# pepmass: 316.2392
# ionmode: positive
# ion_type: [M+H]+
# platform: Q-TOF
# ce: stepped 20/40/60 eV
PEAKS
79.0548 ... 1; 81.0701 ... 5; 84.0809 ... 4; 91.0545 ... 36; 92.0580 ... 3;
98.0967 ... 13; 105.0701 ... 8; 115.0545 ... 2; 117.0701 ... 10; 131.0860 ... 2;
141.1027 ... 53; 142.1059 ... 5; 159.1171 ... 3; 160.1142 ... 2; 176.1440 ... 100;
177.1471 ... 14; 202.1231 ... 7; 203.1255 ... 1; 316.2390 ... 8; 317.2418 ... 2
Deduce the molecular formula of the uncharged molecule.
C19H29N3O
Molecular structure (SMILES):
CC1(c2ccccc2)CCCN(C(=O)NCC2CCNCC2)C1
Title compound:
3-methyl-3-phenyl-N-[(piperidin-4-yl)methyl]piperidine-1-carboxamide
